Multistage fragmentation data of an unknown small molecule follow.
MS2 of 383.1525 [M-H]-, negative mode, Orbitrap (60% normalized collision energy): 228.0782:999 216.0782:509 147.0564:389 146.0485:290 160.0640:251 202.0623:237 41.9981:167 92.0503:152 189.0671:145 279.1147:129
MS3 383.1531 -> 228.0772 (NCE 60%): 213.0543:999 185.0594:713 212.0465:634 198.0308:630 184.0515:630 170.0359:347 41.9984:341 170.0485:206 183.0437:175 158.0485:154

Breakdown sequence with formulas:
C20H20FN4O3- -(C8H10FNO)-> C12H10N3O2-
Formula	C20H21FN4O3
Smiles	COc1cc(F)ccc1N1CCN(C(=O)c2ccc3[nH]c(=O)n(C)c3c2)CC1
